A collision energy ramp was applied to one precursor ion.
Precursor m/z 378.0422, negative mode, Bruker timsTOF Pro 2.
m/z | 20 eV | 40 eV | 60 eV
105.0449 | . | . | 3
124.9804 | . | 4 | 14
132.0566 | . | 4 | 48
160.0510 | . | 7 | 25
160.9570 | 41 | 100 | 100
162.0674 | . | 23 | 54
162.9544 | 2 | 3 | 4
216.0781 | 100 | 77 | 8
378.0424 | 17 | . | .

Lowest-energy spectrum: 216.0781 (C11H10N3O2-) on top. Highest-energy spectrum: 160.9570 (C6H3Cl2O-) on top.
{"adduct": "[M-H]-", "fragments": "216.0781 C11H10N3O2-, 162.0674 C8H8N3O-, 160.9570 C6H3Cl2O-, 160.0510 C8H6N3O-, 132.0566 C7H6N3-, 124.9804 C6H2ClO-", "formula": "C17H15Cl2N3O3", "smiles": "Cc1ccnc2c1NC(=O)CN2C(=O)C(C)Oc1cccc(Cl)c1Cl"}
